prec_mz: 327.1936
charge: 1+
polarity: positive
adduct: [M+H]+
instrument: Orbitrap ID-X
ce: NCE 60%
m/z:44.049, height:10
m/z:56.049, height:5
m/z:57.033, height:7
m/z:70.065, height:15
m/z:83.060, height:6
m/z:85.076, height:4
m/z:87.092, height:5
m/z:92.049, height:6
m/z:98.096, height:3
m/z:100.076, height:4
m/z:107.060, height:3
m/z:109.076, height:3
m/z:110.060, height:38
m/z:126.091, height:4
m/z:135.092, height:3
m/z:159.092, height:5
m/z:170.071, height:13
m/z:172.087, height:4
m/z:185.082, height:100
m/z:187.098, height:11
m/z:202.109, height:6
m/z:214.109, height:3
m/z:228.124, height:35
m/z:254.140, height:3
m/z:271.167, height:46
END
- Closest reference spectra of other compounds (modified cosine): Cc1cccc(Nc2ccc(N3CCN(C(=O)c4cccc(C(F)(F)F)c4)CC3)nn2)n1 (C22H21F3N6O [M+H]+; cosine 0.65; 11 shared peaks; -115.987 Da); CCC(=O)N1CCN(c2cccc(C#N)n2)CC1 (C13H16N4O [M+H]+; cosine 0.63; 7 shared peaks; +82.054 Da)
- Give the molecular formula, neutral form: C17H22N6O
- Calculated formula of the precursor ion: C17H23N6O+
- In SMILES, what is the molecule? CCC(=O)N1CCN(c2ccc(Nc3cccc(C)n3)nn2)CC1
